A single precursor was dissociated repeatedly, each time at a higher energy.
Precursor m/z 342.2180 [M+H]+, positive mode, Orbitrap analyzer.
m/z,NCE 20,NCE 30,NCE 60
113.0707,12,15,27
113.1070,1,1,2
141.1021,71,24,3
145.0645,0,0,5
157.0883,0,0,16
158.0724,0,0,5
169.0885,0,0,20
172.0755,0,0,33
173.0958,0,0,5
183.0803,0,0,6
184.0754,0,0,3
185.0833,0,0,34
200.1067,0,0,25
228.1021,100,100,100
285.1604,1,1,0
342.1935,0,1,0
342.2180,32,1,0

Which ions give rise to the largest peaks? 228.1021 C14H14NO2+, 200.1067 C13H14NO+, 185.0833 C12H11NO+, 172.0755 C11H10NO+, 169.0885 C12H11N+, 157.0883 C11H11N+, 141.1021 C7H13N2O+, 113.0707 C5H9N2O+
Q: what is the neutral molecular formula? C20H27N3O2
Top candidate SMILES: O(C)c1ccc(-c2cc(C(=O)N3CCCN(C)CC3)n(CC)c2)cc1
Structure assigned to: 1-[1-ETHYL-4-(4-METHOXYPHENYL)-1H-PYRROLE-2-CARBONYL]-4-METHYL-1,4-DIAZEPANE
